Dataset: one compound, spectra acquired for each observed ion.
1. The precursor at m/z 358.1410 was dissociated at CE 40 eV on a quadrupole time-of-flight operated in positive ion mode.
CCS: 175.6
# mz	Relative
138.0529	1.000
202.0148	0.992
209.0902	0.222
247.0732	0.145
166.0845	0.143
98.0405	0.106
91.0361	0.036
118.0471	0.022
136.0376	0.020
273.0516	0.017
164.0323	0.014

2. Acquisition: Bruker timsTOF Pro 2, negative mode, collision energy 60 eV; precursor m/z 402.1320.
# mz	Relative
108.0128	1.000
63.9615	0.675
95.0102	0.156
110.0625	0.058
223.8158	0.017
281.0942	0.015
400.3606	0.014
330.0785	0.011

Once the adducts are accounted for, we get 357.1337 from 358.1410 as [M+H]+; 357.1338 from 402.1320 as [M+HCOO]-.
- Neutral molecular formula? C13H22F3N3O3S
- For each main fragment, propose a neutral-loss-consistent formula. from the [M+H]+ precursor, 247.0732 C7H14F3N2O2S+; 209.0902 C8H12F3N2O+; 202.0148 C5H7F3NO2S+; 138.0529 C5H7F3N+; 91.0361 C4H5F2+
- Name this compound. (3S,4S)-3-(dimethylsulfamoyl)-N-(pent-2-en-1-yl)-4-(trifluoromethyl)pyrrolidine-1-carboxamide
- Compound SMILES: CCC=CCNC(=O)N1CC(C(F)(F)F)C(S(=O)(=O)N(C)C)C1
